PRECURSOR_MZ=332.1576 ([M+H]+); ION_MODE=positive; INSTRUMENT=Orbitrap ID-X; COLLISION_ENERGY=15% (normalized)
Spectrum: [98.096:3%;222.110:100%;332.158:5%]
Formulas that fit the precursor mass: C15H20F3N3O2 (-1.3 ppm), C11H27FN3O3PS (+2.6 ppm), C16H24F2NO2P (-2.9 ppm), C8H17F4N9O (+3.3 ppm), C10H23F2N5O3S (+4.1 ppm); 21 CHNOPSFCl formulas within 5 ppm. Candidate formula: C15H20F3N3O2. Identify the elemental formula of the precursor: C15H21F3N3O2+. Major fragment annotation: 222.110 C10H15F3NO+. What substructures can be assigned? amide, piperidine, pyrimidine, trifluoromethyl. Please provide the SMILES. Cc1cnc(OCC2CCCN(C(=O)CCC(F)(F)F)C2)nc1.
